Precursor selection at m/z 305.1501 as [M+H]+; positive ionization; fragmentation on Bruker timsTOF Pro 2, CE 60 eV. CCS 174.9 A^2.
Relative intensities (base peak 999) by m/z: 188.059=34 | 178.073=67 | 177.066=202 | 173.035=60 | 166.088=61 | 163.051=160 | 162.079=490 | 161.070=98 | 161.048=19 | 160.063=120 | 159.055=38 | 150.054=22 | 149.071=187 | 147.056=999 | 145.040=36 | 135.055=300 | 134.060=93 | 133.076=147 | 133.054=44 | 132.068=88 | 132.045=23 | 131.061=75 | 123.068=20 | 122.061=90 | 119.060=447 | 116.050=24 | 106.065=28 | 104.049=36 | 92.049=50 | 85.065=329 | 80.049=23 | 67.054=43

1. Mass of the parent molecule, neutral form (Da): 304.1423
2. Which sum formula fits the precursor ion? C16H21N2O4+
3. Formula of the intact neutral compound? C16H20N2O4
4. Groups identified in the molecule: methoxy, benzene ring
5. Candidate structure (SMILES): COc1ccc(Cc2noc(C3OCCC3C)n2)cc1OC
